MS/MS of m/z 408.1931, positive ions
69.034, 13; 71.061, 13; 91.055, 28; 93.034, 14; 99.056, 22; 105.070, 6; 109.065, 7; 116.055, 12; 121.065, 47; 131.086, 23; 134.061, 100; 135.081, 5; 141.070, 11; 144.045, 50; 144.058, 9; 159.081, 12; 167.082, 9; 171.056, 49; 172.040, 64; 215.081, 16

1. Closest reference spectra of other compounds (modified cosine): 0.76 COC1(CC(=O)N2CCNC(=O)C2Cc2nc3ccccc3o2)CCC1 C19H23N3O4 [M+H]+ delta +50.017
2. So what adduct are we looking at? [M+H]+
3. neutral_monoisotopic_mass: 407.1845
4. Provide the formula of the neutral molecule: C23H25N3O4
5. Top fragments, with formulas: 172.040 C10H6NO2+; 171.056 C10H7N2O+; 144.045 C9H6NO+; 134.061 C8H8NO+; 121.065 C8H9O+
6. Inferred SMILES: Cc1ccccc1OCCCC(=O)N1CCNC(=O)C1Cc1nc2ccccc2o1
7. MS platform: Bruker timsTOF Pro 2
8. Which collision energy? 60 eV
9. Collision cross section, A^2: 190.6
